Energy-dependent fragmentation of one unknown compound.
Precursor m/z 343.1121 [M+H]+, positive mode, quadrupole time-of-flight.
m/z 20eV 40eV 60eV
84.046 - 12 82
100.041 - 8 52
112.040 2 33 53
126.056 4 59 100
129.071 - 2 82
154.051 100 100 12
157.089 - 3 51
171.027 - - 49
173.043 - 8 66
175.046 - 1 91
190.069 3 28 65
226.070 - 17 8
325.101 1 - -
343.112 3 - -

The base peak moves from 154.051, C7H8NO3+, at the lowest energy to 126.056, C6H8NO2+, at the highest.
{"fragments": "226.070 C14H12NS+, 190.069 C11H12NS+, 175.046 C10H9NS+, 173.043 C11H9S+, 171.027 C11H7S+, 154.051 C7H8NO3+, 126.056 C6H8NO2+, 112.040 C5H6NO2+", "formula": "C18H18N2O3S", "smiles": "c1ccc(NC(=O)CCN2C(=O)CCC2=O)cc1-c1sccc1C", "name": "3-(2,5-dioxopyrrolidin-1-yl)-N-[3-(3-methylthiophen-2-yl)phenyl]propanamide"}
